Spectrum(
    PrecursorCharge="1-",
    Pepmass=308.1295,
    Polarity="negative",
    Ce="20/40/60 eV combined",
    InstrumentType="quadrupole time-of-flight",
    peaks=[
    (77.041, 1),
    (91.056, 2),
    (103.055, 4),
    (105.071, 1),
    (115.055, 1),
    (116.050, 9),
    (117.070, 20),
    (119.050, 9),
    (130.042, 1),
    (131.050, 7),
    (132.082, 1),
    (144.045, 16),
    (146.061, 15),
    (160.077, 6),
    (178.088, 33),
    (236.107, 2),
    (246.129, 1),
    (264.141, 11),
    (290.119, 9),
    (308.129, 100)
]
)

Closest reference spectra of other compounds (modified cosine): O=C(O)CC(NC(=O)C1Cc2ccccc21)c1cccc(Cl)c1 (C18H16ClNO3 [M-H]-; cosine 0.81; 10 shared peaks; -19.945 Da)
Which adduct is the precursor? [M-H]-
Which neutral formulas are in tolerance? C19H19NO3 (+0.9 ppm), C11H20F5NO3 (+1.4 ppm), C17H18F3NO (+8.8 ppm); 32 CHNOPSFCl formulas within 10 ppm
Elemental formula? C19H19NO3
What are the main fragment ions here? 290.119 C19H16NO2-, 264.141 C18H18NO-, 178.088 C10H12NO2-, 146.061 C9H8NO-, 144.045 C9H6NO-, 119.050 C8H7O-, 117.070 C9H9-, 116.050 C8H6N-
Write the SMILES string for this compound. O=C(O)CCC(NC(=O)C1Cc2ccccc21)c1ccccc1
